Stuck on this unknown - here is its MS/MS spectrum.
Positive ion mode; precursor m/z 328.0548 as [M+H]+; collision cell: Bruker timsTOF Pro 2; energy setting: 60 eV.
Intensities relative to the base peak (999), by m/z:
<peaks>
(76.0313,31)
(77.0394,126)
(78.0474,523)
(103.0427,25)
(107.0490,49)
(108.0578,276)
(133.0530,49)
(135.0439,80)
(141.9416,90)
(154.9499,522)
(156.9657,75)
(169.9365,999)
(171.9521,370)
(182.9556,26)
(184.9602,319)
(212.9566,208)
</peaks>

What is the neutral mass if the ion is [M+H]+? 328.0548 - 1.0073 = 327.0475 Da.
Elemental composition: C14H18BrNO3, +1.6 ppm, RDBE 6.
Main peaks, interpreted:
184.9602 C7H6BrO+, loss of C7H13NO2
171.9521 C6H5BrO+, loss of C8H14NO2
169.9365 C6H3BrO+, loss of C8H16NO2
154.9499 C6H4Br+, loss of C8H15NO3
78.0474 C6H6+, loss of C8H13BrNO3
Bond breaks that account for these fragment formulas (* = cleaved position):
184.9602 *c1cc(OC)ccc1Br
171.9521 *Oc1ccc(Br)c(*)c1
169.9365 *Oc1ccc(Br)c(*)c1
154.9499 *c1ccc(Br)c(*)c1
Spectrum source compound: COc1ccc(Br)c(C(=O)NC2(C)CCCOC2)c1, C14H18BrNO3.
